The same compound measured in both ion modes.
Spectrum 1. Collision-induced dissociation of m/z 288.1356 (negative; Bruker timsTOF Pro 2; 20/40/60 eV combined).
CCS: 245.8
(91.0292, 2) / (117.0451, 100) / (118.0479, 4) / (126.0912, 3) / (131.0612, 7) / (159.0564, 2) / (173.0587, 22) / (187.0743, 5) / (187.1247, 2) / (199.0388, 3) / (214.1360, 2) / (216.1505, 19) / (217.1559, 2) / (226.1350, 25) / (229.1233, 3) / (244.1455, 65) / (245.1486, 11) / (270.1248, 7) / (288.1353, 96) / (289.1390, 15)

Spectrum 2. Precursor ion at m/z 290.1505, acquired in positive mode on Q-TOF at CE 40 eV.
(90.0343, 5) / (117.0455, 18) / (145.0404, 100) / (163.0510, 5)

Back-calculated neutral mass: 289.1429 from 288.1356 as [M-H]-; 289.1432 from 290.1505 as [M+H]+.
1. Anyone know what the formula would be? C15H19N3O3
2. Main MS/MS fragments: from the [M-H]- precursor, 270.1248 C15H16N3O2-, 244.1455 C14H18N3O-, 226.1350 C14H16N3-, 216.1505 C13H18N3-, 117.0451 C7H5N2-
3. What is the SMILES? CC(C)(C)CN(CC(=O)O)C(=O)c1cn2ccccc2n1
